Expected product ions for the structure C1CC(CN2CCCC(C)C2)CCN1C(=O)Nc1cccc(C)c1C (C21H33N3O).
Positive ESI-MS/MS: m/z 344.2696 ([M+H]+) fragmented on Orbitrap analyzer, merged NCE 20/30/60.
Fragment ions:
strong (>30%): 98.0962 344.2695 223.1807
medium (5-30%): 112.1118 245.1651
